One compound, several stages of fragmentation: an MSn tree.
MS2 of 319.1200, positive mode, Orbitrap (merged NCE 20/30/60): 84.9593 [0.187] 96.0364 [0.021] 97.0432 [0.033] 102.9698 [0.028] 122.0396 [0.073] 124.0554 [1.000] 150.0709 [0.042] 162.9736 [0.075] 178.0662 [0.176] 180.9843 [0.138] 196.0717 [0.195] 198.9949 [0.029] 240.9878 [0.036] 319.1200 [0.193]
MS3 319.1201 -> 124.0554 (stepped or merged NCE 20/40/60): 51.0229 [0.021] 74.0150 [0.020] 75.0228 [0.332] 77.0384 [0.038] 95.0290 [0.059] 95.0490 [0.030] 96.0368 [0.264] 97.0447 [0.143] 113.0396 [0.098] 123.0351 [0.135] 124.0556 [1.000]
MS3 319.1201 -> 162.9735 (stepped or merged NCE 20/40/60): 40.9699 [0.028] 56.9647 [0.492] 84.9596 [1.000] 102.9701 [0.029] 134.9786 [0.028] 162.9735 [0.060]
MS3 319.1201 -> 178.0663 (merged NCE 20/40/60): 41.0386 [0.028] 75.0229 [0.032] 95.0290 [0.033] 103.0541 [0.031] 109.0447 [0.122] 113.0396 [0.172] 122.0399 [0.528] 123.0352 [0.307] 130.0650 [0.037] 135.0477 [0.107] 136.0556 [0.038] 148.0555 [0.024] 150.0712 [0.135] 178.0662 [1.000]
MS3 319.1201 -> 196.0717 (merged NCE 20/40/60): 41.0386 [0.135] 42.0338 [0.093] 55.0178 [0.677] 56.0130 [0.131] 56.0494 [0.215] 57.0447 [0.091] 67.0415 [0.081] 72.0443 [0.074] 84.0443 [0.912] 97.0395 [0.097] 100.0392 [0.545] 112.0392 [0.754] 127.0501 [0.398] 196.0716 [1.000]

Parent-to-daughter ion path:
C15H16FN4O3+ -(C8H9N3O3)-> C7H7FN+
C15H16FN4O3+ -(C5H7N3O2)-> C10H9FNO+
C15H16FN4O3+ -(C7H6FN)-> C8H10N3O3+
Adduct: [M+H]+
Formula: C15H15FN4O3
Smiles: Cc1noc(CNC(=O)C2CC(=O)N(c3ccc(F)cc3)C2)n1
